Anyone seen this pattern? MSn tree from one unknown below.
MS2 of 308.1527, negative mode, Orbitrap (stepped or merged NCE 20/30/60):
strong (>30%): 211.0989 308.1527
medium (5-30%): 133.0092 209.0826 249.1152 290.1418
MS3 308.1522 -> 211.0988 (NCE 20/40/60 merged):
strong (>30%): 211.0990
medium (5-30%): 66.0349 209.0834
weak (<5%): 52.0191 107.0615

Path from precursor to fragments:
C17H18N5O- -(C5H7NO)-> C12H11N4-
- Adduct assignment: [M-H]-
- Elemental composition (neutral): C17H19N5O
- Structure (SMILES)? CC1=NOC(CNc2nc(-c3cccnc3)nc3c2CCC3)C1
